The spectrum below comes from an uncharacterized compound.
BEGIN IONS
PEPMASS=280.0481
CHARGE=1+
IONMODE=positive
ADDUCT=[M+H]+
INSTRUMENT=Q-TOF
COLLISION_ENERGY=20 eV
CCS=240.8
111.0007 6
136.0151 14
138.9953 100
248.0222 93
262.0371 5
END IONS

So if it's [M+H]+, the molecule itself is 280.0481 - 1.0073 = 279.0408 Da.
42 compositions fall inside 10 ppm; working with C12H10ClN3O3 (-0.9 ppm; RDBE 9).
Annotated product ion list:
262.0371 C12H9ClN3O2+, loss of water (H2O)
248.0222 C11H7ClN3O2+, loss of methanol (CH4O)
138.9953 C7H4ClO+, loss of C5H7N3O2
136.0151 C5H2N3O2+, loss of C7H9ClO
111.0007 C6H4Cl+, loss of C6H7N3O3
Likely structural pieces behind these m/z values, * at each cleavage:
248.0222 *C(=O)c1n[nH]cc1NC(=O)c1ccccc1Cl
138.9953 *C(=O)c1ccccc1Cl
136.0151 *C(=O)Nc1c[nH]nc1C(*)=O
111.0007 *c1ccccc1Cl
Taken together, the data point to methyl 4-(2-chlorobenzamido)-1H-pyrazole-3-carboxylate (C12H10ClN3O3; c1(Cl)ccccc1C(=O)Nc1c[nH]nc1C(=O)OC).
